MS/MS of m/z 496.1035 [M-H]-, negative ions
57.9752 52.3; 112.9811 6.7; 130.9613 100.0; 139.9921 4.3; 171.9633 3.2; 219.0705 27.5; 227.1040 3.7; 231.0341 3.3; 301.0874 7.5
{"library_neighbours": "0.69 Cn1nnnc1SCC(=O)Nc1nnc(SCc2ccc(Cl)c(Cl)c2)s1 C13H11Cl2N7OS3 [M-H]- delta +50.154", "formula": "C22H23N7OS3", "fragments": "219.0705 C10H11N4S-; 130.9613 C2HN3S2-; 57.9752 CNS-", "groups": "amide; aniline nitrogen; thioether; benzene ring", "smiles": "CCn1c(SCC(=O)Nc2nnc(SCc3cccc(C)c3)s2)nnc1-c1ccc(N)cc1", "instrument": "Orbitrap ID-X", "collision_energy": "NCE 60"}
